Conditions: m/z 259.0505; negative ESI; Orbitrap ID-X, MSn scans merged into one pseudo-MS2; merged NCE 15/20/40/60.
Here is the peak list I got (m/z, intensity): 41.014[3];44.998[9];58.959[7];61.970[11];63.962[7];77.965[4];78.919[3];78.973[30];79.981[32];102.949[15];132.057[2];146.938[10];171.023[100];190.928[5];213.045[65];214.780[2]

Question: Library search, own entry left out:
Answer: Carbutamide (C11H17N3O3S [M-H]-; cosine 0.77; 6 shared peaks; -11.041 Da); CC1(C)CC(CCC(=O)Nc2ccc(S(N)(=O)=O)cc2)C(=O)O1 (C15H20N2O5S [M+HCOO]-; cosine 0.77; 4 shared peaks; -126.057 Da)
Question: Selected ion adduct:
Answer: [M+HCOO]-
Question: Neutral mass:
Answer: 214.0524
Question: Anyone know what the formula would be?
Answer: C7H10N4O2S
Question: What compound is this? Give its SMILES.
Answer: NC(N)=NS(=O)(=O)c1ccc(N)cc1
Question: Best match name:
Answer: sulfaguanidine
